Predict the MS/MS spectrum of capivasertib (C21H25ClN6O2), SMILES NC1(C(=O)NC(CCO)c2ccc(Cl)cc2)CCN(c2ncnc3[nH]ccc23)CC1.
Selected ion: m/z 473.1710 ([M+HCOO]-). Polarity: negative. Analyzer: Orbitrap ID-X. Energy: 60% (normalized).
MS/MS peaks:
# high
133.052 145.052
# mid
216.125 91.030 41.998 70.066
# low
259.130 199.098 214.109 132.044 106.041
